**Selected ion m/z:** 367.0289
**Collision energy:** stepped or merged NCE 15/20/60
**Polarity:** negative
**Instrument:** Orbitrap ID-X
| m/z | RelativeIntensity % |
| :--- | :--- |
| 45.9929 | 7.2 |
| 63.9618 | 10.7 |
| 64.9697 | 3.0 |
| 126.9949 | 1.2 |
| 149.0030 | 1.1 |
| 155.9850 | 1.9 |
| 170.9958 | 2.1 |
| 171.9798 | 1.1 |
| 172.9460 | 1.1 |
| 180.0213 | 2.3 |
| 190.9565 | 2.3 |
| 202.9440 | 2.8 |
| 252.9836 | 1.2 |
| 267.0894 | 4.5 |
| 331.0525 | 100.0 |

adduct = [M+Cl]-
formula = C13H17ClN2O4S
smiles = CC1CCC(NS(=O)(=O)c2ccc(Cl)c([N+](=O)[O-])c2)CC1
